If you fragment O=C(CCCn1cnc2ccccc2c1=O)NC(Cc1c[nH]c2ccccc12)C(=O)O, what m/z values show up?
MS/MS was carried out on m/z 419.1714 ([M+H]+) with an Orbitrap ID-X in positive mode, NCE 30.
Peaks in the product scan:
# M/Z;Relative intensity
273.1234;100
215.0817;88
86.0600;83
188.0707;53
187.0868;25
159.0917;23
227.1180;20
146.0601;3
373.1664;3
255.1127;2
158.0602;2
